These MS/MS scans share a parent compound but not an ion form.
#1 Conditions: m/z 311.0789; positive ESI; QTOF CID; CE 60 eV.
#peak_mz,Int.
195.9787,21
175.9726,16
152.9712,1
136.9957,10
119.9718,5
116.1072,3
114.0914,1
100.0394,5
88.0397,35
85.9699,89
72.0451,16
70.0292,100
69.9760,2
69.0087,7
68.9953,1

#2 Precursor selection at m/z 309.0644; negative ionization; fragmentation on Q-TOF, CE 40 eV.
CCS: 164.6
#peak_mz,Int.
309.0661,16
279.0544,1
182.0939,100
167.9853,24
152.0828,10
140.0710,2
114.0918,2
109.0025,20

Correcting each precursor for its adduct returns 310.0716 from 311.0789 as [M+H]+, 310.0717 from 309.0644 as [M-H]-.
Formula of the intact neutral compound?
C10H13F3N4O2S
Main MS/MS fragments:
from the [M+H]+ precursor, 195.9787 C4HF3N3OS+, 175.9726 C4F2N3OS+, 88.0397 C3H6NO2+, 72.0451 C3H6NO+, 70.0292 C3H4NO+
Give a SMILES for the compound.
CCC1COCCN1C(=O)Nc1nnc(C(F)(F)F)s1
